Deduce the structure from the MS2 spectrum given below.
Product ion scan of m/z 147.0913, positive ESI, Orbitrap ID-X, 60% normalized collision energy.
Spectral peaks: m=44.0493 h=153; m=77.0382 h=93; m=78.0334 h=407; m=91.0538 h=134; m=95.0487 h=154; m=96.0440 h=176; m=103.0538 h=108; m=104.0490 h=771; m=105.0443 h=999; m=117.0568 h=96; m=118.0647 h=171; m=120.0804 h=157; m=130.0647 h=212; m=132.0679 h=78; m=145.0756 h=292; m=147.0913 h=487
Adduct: [M+H]+
Formula: C9H10N2
Smiles: c1cncc(C2=NCCC2)c1
Name: Myosmine
Main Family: Solanaceae
